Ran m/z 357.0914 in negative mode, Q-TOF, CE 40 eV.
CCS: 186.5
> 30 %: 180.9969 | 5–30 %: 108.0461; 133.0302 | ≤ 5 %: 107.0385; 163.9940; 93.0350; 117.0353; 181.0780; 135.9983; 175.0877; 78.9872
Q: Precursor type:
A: [M-H]-
Q: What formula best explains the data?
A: C18H18N2O4S
Q: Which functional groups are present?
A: amide; nitrile; benzene ring
Q: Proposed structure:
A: O(CCCC#N)c1cccc(NC(=O)c2ccccc2S(C)(=O)=O)c1
